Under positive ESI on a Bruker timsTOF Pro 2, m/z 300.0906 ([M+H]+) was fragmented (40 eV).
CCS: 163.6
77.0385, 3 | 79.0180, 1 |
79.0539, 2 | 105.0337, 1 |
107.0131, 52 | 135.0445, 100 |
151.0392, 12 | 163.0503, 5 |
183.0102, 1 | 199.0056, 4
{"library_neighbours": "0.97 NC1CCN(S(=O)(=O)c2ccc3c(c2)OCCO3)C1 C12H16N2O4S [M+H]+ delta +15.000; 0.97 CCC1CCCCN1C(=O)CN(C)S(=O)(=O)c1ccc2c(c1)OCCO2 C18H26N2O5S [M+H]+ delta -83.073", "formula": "C13H17NO5S", "precursor_ion": "C13H18NO5S+", "smiles": "O=S(=O)(NCC1CCOC1)c1ccc2c(c1)OCCO2"}
